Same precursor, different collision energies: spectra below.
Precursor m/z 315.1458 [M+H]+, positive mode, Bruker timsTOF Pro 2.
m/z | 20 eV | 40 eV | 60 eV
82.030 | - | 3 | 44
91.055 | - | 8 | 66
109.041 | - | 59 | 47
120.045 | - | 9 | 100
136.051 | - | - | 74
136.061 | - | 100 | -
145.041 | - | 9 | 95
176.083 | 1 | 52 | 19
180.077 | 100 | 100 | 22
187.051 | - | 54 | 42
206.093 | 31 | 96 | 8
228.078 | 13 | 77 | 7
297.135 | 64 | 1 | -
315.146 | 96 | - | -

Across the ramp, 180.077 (C8H10N3O2+) is the base peak at the low end and 120.045 (C7H6NO+) at the high end.
1. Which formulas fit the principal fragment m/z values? 297.135 C16H17N4O2+, 206.093 C10H12N3O2+, 187.051 C10H7N2O2+, 180.077 C8H10N3O2+, 176.083 C9H10N3O+, 145.041 C8H5N2O+, 136.051 C6H6N3O+, 120.045 C7H6NO+
2. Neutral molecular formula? C16H18N4O3
3. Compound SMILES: N1(c2ccccc2O)CCN(C(=O)c2cc(OC)ncn2)CC1
